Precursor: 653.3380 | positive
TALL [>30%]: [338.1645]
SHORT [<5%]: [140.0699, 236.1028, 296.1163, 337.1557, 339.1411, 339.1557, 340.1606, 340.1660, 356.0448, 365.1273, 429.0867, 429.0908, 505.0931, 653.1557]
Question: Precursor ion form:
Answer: [2M+Na]+
Question: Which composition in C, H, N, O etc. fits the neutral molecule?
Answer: C18H22FN3O
Question: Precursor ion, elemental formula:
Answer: C36H44F2N6NaO2+
Question: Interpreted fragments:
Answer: 338.1645 C18H22FN3NaO+; 236.1028 C14H15NNaO+
Question: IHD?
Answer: 9
Question: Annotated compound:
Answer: 1-{2-[(4-fluorophenyl)methyl]pyrrolidin-1-yl}-3-(1-methyl-1H-pyrazol-4-yl)propan-1-one
Question: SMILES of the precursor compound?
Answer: Cn1cc(CCC(=O)N2CCCC2Cc2ccc(F)cc2)cn1
Question: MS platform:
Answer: Bruker timsTOF Pro 2
Question: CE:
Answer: 20 eV
Question: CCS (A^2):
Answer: 239.1
